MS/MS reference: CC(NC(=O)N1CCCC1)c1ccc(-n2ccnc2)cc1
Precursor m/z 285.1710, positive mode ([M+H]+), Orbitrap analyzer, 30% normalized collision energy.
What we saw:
m/z 69.0696 : 8 | 83.0488 : 4 (C5H7O+) | 105.0332 : 7 | 132.0805 : 3 (C9H10N+) | 189.1134 : 16 | 214.0976 : 100 (C12H12N3O+) | 285.1716 : 15 (C16H21N4O+).
